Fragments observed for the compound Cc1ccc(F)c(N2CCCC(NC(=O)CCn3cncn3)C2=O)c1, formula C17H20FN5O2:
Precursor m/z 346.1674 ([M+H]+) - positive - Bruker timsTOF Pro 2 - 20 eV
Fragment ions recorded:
124.051|91.5 <C5H6N3O+>
138.072|2.2 <C8H9FN+>
178.103|5.2 <C11H13FN+>
223.124|16.8 <C12H16FN2O+>
235.125|3.3 <C13H16FN2O+>
259.125|17.3 <C15H16FN2O+>
277.135|61.9 <C15H18FN2O2+>
328.157|11.6 <C17H19FN5O+>
346.168|100.0 <C17H21FN5O2+>
CCS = 174.1
